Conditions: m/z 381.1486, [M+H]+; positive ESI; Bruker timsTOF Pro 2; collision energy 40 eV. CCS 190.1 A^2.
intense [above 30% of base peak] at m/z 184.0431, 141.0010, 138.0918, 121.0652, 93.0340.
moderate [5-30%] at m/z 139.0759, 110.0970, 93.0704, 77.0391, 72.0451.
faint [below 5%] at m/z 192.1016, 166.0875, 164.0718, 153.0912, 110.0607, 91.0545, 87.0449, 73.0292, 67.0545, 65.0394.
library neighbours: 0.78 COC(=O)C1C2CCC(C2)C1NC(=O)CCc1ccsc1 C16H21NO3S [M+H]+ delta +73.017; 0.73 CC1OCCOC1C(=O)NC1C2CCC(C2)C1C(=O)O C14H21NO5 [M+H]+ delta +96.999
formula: C18H24N2O5S
smiles: COC(=O)C1C2CCC(C2)C1NC(=O)C(C)NS(=O)(=O)c1ccccc1
